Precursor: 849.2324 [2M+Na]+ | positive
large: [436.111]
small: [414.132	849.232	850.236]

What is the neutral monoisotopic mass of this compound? 413.1212
Elemental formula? C19H14F3N7O
MS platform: Bruker timsTOF Pro 2
Collision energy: 20/40/60 eV combined
CCS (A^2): 281.4
